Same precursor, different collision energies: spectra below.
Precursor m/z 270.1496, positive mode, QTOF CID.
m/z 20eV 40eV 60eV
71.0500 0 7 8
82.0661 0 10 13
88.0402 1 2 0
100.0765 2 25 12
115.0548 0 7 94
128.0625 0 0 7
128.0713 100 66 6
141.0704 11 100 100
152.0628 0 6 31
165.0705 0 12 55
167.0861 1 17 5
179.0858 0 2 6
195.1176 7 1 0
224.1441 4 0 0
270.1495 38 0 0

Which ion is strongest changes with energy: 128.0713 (C6H10NO2+) at the low end, 141.0704 (C11H9+) at the high end.
Adduct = [M+H]+
Formula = C17H19NO2
Smiles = O=C(O)CN1CCCC1Cc1ccc2ccccc2c1
Name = 2-{2-[(naphthalen-2-yl)methyl]pyrrolidin-1-yl}acetic acid
